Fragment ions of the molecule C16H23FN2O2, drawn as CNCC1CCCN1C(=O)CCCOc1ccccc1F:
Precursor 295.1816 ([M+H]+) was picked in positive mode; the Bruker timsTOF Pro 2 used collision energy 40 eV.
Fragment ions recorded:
strong (>30%): 84.0814 125.0844 264.1402
medium (5-30%): 82.0658 83.0733 97.0892 125.0404 152.1078
weak (<5%): 138.0924 139.0567
CCS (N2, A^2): 162.9
